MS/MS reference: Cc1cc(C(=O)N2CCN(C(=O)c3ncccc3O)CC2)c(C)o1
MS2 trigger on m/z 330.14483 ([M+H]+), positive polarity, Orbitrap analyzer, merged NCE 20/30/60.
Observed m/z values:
123.04362/100 C7H7O2+|81.03309/14 C5H5O+|43.01770/8|53.03833/7 C4H5+|199.04990/4 C11H7N2O2+|136.07534/4 C8H10NO+|171.05499/4 C10H7N2O+
